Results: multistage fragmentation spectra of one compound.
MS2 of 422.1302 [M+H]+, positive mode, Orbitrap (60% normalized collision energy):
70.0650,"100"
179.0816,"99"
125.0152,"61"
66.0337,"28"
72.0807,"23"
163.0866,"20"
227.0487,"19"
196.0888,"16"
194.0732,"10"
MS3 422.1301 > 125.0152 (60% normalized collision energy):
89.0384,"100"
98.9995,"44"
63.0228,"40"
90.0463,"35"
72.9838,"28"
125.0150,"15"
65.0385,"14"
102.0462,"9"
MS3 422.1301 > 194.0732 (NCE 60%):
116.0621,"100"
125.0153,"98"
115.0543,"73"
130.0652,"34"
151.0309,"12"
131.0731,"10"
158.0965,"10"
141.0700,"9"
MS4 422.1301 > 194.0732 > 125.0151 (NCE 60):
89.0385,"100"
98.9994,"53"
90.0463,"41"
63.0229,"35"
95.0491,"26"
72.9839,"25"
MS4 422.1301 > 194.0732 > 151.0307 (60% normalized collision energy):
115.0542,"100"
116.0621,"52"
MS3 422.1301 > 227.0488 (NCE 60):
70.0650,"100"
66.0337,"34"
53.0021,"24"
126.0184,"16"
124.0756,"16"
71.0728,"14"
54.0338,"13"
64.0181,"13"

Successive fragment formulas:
C20H25ClN3O3S+ -(C13H19N3O3S)-> C7H6Cl+
C20H25ClN3O3S+ -(C9H12N2O3S)-> C11H13ClN+ -(C4H7N)-> C7H6Cl+
C20H25ClN3O3S+ -(C9H12N2O3S)-> C11H13ClN+ -(C2H5N)-> C9H8Cl+
C20H25ClN3O3S+ -(C11H14ClN)-> C9H11N2O3S+
FORMULA	C20H24ClN3O3S
SMILES	O=C(c1cc(S(=O)(=O)N2CCCC2Cc2ccccc2Cl)c[nH]1)N1CCCC1
